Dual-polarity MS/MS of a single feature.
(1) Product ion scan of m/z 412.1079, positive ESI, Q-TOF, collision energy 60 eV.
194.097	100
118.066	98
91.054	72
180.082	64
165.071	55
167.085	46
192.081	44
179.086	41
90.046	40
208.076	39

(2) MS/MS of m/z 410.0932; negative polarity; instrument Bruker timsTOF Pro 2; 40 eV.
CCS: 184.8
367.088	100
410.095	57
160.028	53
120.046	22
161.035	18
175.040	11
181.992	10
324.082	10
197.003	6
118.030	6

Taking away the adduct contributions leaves 411.1006 from 412.1079 as [M+H]+; 411.1005 from 410.0932 as [M-H]-.
- Assigned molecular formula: C19H17N5O4S
- Major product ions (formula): from the [M-H]- precursor, 197.003 C7H5N2O3S-, 161.035 C8H5N2O2-
- Structure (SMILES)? O=c1[nH]c(=O)c2cc(S(=O)(=O)NCc3cccc(Cn4ccnc4)c3)ccc2[nH]1
